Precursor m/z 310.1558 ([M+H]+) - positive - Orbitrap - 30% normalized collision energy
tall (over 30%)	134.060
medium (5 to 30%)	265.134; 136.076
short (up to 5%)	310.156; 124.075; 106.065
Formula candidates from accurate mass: C9H21FN7O2P (+2.2 ppm), C18H19N3O2 (+2.6 ppm), C8H20FN9OS (-3.3 ppm), C17H24ClNO2 (-3.3 ppm); 15 CHNOPSFCl formulas within 5 ppm
Elemental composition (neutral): C18H19N3O2
Unsaturation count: 11
Inferred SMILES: c1(C)nc(C)ccc1C(=O)N1Cc2ccccc2CC1C(N)=O
